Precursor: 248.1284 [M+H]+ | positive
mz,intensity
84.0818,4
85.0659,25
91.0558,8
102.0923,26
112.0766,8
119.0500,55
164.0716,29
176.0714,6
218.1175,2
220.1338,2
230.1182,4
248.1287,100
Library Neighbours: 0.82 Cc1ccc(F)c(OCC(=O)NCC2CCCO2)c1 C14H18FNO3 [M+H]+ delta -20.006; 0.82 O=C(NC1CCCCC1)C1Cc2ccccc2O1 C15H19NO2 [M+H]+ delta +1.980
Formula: C14H17NO3
Fragments: 164.0716 C9H10NO2+, 119.0500 C8H7O+, 102.0923 C5H12NO+
Diagnostic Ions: 91.0558 = benzyl/tropylium
Smiles: O=C(NCC1CCCO1)C1Cc2ccccc2O1
Name: N-[(oxolan-2-yl)methyl]-2,3-dihydro-1-benzofuran-2-carboxamide
Instrument: Bruker timsTOF Pro 2
Collision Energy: 20 eV
Ccs: 156.6
